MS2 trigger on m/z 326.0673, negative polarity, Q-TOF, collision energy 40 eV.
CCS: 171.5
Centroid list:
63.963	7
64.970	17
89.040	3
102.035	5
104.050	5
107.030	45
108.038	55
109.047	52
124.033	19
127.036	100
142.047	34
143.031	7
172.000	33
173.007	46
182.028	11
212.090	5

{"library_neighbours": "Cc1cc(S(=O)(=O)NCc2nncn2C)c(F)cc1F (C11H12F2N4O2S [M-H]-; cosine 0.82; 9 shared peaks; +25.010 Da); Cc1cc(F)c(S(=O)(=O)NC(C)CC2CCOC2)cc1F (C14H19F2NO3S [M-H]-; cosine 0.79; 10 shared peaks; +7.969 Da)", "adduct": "[M-H]-", "candidate_formulas": "C15H15F2NO3S (+1.5 ppm), C11H14FN7S2 (+2.9 ppm), C13H12F3N5S (-6.0 ppm), C10H13F4N5OS (-9.5 ppm); 73 CHNOPSFCl formulas within 10 ppm", "formula": "C15H15F2NO3S", "precursor_ion": "C15H14F2NO3S-", "fragments": "182.028 C8H8NO2S-; 173.007 C7H6FO2S-; 172.000 C7H5FO2S-; 127.036 C7H5F2-; 108.038 C7H5F-; 107.030 C7H4F-; 64.970 HO2S-; 63.963 O2S-", "smiles": "Fc1cc(C)c(F)cc1S(=O)(=O)NCc1cccc(CO)c1"}
